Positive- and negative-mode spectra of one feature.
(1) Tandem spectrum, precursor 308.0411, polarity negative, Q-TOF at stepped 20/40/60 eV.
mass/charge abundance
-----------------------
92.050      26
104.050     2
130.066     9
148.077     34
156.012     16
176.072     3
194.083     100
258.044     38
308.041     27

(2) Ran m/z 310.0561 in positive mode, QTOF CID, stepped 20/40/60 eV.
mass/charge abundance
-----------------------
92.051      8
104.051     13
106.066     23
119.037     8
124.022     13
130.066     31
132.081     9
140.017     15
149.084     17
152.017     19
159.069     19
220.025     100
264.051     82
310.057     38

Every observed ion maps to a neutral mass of 309.0484 from 308.0411 as [M-H]-, 309.0488 from 310.0561 as [M+H]+.
Q: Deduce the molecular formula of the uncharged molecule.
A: C11H13F2NO5S
Q: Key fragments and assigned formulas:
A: from the [M+H]+ precursor, 264.051 C10H12F2NO3S+, 132.081 C9H10N+
Q: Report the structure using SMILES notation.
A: c1(NCC(C)(O)C(=O)O)ccccc1S(=O)(=O)C(F)F
